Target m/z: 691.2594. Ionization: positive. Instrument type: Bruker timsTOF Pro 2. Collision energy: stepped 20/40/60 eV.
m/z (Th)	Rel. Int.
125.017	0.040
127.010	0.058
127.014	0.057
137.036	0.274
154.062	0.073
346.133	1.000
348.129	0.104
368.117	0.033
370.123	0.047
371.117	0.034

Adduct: [2M+H]+
Formula: C18H20ClN3O2
Smiles: O=C(NC1CCCC(c2cccc(Cl)c2)C1)c1cc2n(n1)CCO2
Name: N-[3-(3-chlorophenyl)cyclohexyl]-2H,3H-pyrazolo[3,2-b][1,3]oxazole-6-carboxamide
